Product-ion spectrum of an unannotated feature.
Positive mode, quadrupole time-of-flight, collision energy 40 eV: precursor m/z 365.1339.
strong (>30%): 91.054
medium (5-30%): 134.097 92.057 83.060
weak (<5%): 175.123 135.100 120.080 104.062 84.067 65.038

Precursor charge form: [M+H]+. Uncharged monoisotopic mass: 364.1257. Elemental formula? C18H21FN2O3S. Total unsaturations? 9. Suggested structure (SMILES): N1(Cc2ccccc2)CCN(S(=O)(=O)c2cc(F)ccc2OC)CC1.
